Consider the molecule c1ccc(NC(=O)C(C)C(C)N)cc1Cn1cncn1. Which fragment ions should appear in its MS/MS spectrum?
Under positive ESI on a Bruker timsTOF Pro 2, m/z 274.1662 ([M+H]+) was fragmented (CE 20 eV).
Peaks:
peakList <- data.frame(x = c(162.0917, 231.1246, 175.0983, 106.0657, 70.0407, 205.1337, 274.1671, 188.1077, 108.0812, 213.1140),
  y = c(1.00, 0.65, 0.55, 0.45, 0.07, 0.05, 0.05, 0.04, 0.03, 0.03),
  annotation = c("C10H12NO+", "C12H15N4O+", "C9H11N4+", "C7H8N+", "C2H4N3+", "C12H17N2O+", "C14H20N5O+", "C12H14NO+", "C7H10N+", "C12H13N4+"))
